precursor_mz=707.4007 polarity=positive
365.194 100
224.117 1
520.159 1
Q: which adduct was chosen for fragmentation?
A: [2M+Na]+
Q: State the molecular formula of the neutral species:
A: C19H26N4O2
Q: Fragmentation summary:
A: 365.194 C19H26N4NaO2+
Q: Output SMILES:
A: Cn1c(C2CCCN2CCC(=O)N2CCOCC2)nc2ccccc21
Q: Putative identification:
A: 3-[2-(1-methyl-1H-1,3-benzodiazol-2-yl)pyrrolidin-1-yl]-1-(morpholin-4-yl)propan-1-one
Q: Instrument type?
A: Bruker timsTOF Pro 2
Q: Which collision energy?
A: 60 eV
Q: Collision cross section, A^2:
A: 251.8
